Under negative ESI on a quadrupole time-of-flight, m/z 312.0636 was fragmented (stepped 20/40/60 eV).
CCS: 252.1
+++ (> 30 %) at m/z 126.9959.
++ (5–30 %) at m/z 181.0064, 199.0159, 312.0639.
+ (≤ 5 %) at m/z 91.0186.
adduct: [M-H]-
formula: C14H16ClNO5
fragments: 181.0064 C9H6ClO2-, 126.9959 C6H4ClO-, 91.0186 C6H3O-
smiles: CC(Oc1ccccc1Cl)C(=O)N1CCOCC1C(=O)O
